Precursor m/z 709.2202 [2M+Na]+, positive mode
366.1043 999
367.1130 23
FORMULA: C15H16F3N3O3
PRECURSOR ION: C30H32F6N6NaO6+
INSTRUMENT: Bruker timsTOF Pro 2
COLLISION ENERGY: 40 eV
CCS: 241.1
